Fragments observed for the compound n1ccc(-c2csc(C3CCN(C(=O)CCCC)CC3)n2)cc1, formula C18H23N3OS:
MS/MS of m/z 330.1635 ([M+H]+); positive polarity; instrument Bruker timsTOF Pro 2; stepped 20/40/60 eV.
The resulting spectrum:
136.0227 9 C7H6NS+
163.0331 6 C8H7N2S+
189.0490 15 C10H9N2S+
203.0646 12 C11H11N2S+
229.0804 12 C13H13N2S+
244.0913 7 C13H14N3S+
246.1070 52 C13H16N3S+
330.1656 100 C18H24N3OS+
